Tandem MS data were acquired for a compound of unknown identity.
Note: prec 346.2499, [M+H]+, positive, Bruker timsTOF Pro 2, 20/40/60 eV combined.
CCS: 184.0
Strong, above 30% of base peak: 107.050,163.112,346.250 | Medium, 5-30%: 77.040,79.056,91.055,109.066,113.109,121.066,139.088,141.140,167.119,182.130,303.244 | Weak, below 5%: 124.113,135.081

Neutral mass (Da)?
345.2416
Formula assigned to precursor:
C20H32N3O2+
Label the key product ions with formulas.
167.119 C9H15N2O+; 163.112 C11H15O+; 139.088 C7H11N2O+; 121.066 C8H9O+; 107.050 C7H7O+
Assignment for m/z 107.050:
C7H7O+
Neutral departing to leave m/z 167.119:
C11H17NO
Key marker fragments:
91.055 = benzyl/tropylium, 77.040 = phenyl
MolecularFormula:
C20H31N3O2
Q: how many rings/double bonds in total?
7
Structural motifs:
tertiary amine; urea; benzene ring; pyrrolidine
Resolved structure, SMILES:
CC(C)COc1ccccc1CNC(=O)N1CCC(N2CCCC2)C1
